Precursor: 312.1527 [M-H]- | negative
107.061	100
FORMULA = C18H20FN3O
FRAGMENTS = 107.061 C6H7N2-
SMILES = Cc1cnccc1NC(=O)NC1(c2ccc(F)cc2)CCCC1
INSTRUMENT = Bruker timsTOF Pro 2
COLLISION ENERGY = 40 eV
CCS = 186.7
